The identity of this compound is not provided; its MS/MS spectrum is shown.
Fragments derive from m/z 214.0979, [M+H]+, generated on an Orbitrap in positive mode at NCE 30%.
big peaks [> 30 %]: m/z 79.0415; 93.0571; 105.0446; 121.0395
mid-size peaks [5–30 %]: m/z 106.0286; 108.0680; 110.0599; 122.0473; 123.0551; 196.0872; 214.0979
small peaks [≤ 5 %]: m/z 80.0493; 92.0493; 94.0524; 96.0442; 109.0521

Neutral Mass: 213.0902
Precursor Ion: C12H12N3O+
Fragments: 196.0872 C12H10N3+, 123.0551 C6H7N2O+, 122.0473 C6H6N2O+, 121.0395 C6H5N2O+, 108.0680 C6H8N2+, 105.0446 C6H5N2+, 93.0571 C6H7N+, 79.0415 C5H5N+
Neutral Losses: H2O (water) to 196.0872
Formula: C12H11N3O
Rdbe: 9
Class: Organoheterocyclic compounds > Pyridines and derivatives > Pyridinecarboxylic acids and derivatives
Groups: amide; aniline nitrogen; benzene ring; pyridine
Smiles: O=C(NNc1ccccc1)c1ccncc1
